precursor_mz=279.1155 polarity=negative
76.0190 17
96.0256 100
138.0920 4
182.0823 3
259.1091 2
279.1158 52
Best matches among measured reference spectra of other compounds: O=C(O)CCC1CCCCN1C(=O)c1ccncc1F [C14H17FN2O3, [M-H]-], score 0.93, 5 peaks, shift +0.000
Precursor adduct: [M-H]-
Candidate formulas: C14H17FN2O3 (+1.6 ppm), C9H20N4O4S (+8.0 ppm), C22H16 (-8.7 ppm); 24 CHNOPSFCl formulas within 10 ppm
Elemental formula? C14H17FN2O3
Which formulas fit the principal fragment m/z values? 138.0920 C8H12NO-, 96.0256 C5H3FN-, 76.0190 C5H2N-
What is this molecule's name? 2-[1-(3-fluoropyridine-4-carbonyl)azepan-4-yl]acetic acid
Output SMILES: c1(C(=O)N2CCCC(CC(=O)O)CC2)ccncc1F
MS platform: Bruker timsTOF Pro 2
Energy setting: 20/40/60 eV combined
Collision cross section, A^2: 165.3
